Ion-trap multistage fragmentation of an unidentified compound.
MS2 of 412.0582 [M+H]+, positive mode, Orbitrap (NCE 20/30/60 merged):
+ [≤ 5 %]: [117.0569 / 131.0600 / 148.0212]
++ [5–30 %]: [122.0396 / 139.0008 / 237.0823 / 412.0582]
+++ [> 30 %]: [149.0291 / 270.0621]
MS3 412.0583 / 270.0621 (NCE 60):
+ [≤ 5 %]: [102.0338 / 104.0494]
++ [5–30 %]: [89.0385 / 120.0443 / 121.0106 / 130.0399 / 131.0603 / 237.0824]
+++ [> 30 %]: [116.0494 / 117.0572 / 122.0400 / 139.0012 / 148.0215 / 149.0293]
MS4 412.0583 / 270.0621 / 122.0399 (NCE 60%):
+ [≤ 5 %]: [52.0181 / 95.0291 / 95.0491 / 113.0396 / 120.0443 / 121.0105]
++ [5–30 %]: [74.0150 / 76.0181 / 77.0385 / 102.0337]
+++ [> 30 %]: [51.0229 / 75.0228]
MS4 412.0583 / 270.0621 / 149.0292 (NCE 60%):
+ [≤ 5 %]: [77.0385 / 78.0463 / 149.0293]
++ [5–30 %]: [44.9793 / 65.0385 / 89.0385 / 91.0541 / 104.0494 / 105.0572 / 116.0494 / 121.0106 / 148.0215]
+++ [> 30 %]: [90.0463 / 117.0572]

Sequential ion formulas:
C20H15FN3O2S2+, minus C5H4NO2S gives C15H11FN2S+
- Formula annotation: C20H14FN3O2S2
- Proposed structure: O=S(=O)(Nc1ccccc1-c1csc(-c2ccccc2F)n1)c1cccnc1
